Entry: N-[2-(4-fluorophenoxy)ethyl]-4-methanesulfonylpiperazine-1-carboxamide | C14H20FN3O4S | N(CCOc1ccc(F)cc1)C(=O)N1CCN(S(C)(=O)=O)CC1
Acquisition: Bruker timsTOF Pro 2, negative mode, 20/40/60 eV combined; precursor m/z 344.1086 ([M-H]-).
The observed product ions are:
111.0254 : 100
163.0546 : 46
93.9964 : 12
91.0184 : 4
